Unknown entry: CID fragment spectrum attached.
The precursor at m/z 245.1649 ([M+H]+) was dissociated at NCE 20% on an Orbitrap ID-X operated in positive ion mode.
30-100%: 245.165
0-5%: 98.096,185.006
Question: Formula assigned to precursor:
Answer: C15H21N2O+
Question: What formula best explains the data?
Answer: C15H20N2O
Question: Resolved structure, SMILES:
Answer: O=c1cccc2n1CC1CC2CN2CCCCC12
